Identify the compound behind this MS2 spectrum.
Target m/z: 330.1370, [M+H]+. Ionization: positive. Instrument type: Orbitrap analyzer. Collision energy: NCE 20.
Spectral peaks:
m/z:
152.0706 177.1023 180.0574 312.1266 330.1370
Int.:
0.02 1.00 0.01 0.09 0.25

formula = C18H20ClN3O
smiles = CCc1cccnc1C(=O)N1CCNCC1c1cccc(Cl)c1
